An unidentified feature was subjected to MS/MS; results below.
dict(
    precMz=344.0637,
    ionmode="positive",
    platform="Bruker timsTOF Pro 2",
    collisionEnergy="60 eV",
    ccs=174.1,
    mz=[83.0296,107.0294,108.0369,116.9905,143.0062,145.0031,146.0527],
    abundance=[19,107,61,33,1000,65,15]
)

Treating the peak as [M+H]+ leaves a neutral of 344.0637 - 1.0073 = 343.0564 Da.
formula_candidates=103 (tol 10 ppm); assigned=C14H15ClFN3O2S; error=+2.0 ppm; rdbe=8
Fragment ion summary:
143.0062 C7H5ClF+, loss of C7H11N3O2S
108.0369 C7H5F+, loss of C7H11ClN3O2S
107.0294 C7H4F+, loss of C7H12ClN3O2S
Give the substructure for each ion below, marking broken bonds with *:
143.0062 *Cc1ccc(F)cc1Cl
108.0369 *Cc1ccc(F)cc1*
107.0294 *Cc1ccc(F)cc1*
These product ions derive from COCCN(Cc1ccc(F)cc1Cl)C(=O)c1snnc1C, molecular formula C14H15ClFN3O2S.
